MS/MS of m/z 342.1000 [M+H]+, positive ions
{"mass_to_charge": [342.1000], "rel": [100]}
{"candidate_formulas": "C8H14ClF2N9O2 (+0.1 ppm), C18H16ClN3O2 (-1.1 ppm), C10H18Cl2FN7O (-2.0 ppm), C11H21ClF4NO2P (-2.1 ppm), C11H12F5N5O2 (+4.7 ppm); 35 CHNOPSFCl formulas within 5 ppm", "formula": "C18H16ClN3O2", "instrument": "Orbitrap ID-X", "collision_energy": "NCE 20%"}
